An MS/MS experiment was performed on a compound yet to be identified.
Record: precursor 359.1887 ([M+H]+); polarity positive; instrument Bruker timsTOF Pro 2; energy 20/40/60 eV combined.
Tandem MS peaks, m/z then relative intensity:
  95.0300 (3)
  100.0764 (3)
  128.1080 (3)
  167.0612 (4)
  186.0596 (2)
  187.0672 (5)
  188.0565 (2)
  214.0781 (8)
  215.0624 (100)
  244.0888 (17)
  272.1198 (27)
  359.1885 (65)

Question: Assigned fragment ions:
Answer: 272.1198 C15H15FN3O+; 244.0888 C13H11FN3O+; 215.0624 C12H8FN2O+; 214.0781 C12H9FN3+; 187.0672 C11H8FN2+; 128.1080 C7H14NO+; 95.0300 C6H4F+
Question: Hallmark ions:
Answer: 100.0764 = methylene-morpholinium
Question: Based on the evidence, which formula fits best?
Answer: C19H23FN4O2
Question: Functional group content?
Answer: amide, tertiary amine, aniline nitrogen, benzene ring, pyridine, morpholine, aryl fluoride
Question: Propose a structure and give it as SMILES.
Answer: O=C(NCCCN1CCOCC1)c1cccnc1Nc1cccc(F)c1
